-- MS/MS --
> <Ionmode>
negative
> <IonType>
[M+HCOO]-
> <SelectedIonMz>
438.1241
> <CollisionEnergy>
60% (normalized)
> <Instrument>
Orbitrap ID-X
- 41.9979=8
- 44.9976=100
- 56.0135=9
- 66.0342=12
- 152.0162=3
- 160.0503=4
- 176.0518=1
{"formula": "C20H19N5O2S", "smiles": "O=C(CC(c1ccsc1)n1cccc1)NCCc1nc(-c2ccccn2)no1"}
